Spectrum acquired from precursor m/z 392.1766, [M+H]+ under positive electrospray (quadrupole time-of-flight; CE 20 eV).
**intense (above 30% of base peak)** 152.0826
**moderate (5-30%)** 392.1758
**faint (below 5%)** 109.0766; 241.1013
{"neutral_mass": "391.1678", "formula": "C18H25N5O3S", "smiles": "N(Cc1nccn1CC)C(=O)N1CCc2c(cccc2S(=O)(=O)N(C)C)C1"}
